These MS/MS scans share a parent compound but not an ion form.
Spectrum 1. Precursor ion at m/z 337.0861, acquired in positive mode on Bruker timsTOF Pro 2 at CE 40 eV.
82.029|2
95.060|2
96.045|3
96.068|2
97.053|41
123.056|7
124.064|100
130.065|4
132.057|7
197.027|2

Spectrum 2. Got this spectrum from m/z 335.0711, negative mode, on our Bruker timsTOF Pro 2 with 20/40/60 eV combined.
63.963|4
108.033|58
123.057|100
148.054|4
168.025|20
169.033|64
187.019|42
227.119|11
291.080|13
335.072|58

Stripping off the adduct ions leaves 336.0788 from 337.0861 as [M+H]+; 336.0784 from 335.0711 as [M-H]-.
What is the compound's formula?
C15H16N2O5S
Can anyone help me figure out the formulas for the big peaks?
from the [M+H]+ precursor, 132.057 C9H8O+, 124.064 C6H8N2O+, 123.056 C6H7N2O+, 96.045 C5H6NO+
Give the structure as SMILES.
Cc1cc(C)c(S(=O)(=O)Nc2ccc(=O)n(C)c2)cc1C(=O)O
